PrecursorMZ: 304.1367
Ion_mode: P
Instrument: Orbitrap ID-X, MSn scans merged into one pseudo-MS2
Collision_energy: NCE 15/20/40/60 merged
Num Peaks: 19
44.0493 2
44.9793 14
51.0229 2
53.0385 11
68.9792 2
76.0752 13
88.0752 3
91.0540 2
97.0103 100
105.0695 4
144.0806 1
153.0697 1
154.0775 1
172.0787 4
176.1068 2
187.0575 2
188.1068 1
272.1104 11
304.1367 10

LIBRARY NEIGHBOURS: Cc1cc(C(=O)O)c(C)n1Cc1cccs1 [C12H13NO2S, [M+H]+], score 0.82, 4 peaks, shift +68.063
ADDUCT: [M+H]+
CANDIDATE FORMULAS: C17H21NO2S (+0.4 ppm), C12H24F3NS2 (-2.6 ppm), C14H19F2NO4 (+4.0 ppm); 15 CHNOPSFCl formulas within 5 ppm
FORMULA: C17H21NO2S
PRECURSOR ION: C17H22NO2S+
FRAGMENTS: 272.1104 C16H18NOS+; 97.0103 C5H5S+; 76.0752 C3H10NO+
DIAGNOSTIC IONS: 91.0540 = benzyl/tropylium
GROUPS: amide, methoxy, benzene ring, thiophene
SMILES: COCCN(Cc1ccsc1)C(=O)CCc1ccccc1
